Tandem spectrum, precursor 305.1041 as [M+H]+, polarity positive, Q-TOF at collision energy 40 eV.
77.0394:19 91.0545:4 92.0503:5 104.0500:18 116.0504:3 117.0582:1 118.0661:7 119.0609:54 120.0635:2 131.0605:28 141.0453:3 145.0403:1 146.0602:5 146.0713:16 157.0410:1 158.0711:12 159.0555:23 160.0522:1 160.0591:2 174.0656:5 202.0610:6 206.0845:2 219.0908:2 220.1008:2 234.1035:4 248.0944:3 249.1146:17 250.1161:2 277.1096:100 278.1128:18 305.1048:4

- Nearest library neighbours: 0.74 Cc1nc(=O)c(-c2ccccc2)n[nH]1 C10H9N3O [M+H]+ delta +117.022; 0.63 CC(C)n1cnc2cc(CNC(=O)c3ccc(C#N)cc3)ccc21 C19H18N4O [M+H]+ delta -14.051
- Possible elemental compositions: C12H15F3N4S (-0.4 ppm), C17H12N4O2 (+2.6 ppm), C9H22ClN2O5P (+4.4 ppm), C12H20F4S2 (+8.4 ppm), C10H17FN6S2 (+9.2 ppm); 52 CHNOPSFCl formulas within 10 ppm
- Anyone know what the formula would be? C17H12N4O2
- Key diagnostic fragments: 77.0394 = phenyl
- Sum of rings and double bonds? 14
- Which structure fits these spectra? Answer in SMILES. Cc1cccc2c1[nH]c(=O)n1nc(-c3ccccc3)c(=O)nc21
